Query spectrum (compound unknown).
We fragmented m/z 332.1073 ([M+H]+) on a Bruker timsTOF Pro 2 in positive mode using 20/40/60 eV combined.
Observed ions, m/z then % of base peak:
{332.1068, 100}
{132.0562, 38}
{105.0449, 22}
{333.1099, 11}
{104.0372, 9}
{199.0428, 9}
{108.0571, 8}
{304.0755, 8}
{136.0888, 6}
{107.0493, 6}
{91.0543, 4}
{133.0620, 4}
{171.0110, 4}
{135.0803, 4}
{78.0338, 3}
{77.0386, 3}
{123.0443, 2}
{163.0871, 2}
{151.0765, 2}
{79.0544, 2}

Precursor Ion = C16H18N3O3S+
Formula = C16H17N3O3S
Smiles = Cc1cc(S(=O)(=O)NCc2cncc(C#N)c2)ccc1OCC
